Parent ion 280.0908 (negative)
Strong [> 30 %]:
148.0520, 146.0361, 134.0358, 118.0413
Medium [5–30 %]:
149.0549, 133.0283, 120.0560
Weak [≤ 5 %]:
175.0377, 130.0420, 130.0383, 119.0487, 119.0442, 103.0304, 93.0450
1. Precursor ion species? [M-H]-
2. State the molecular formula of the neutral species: C13H13F2N3O2
3. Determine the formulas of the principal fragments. 148.0520 C7H6N3O-; 134.0358 C6H4N3O-; 118.0413 C6H4N3-
4. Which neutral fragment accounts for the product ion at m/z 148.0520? C6H6F2O
5. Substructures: amide, lactam, pyridine
6. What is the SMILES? O=C1CN(C(=O)CC2CC(F)(F)C2)c2ccncc2N1
7. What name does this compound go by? 1-[2-(3,3-difluorocyclobutyl)acetyl]-1H,2H,3H,4H-pyrido[3,4-b]pyrazin-3-one
8. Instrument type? Bruker timsTOF Pro 2
9. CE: 40 eV
10. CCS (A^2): 162.4
